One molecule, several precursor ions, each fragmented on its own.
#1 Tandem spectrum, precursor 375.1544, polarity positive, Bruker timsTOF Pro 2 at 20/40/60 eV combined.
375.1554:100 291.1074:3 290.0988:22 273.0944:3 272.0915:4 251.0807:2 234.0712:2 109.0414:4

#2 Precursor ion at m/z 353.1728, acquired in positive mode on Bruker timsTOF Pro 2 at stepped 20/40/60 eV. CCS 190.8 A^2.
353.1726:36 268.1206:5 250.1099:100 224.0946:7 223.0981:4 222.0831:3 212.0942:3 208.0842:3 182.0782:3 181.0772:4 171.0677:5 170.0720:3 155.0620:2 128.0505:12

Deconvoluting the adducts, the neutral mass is 352.1652 from 375.1544 as [M+Na]+; 352.1655 from 353.1728 as [M+H]+.
FORMULA	C18H20N6O2
FRAGMENTS	from the [M+H]+ precursor, 268.1206 C14H14N5O+; 250.1099 C14H12N5+; 224.0946 C12H10N5+; 223.0981 C13H11N4+
SMILES	CC(C)NC(=O)OC1CN(c2cc(-c3ccccc3)nc3ncnn23)C1
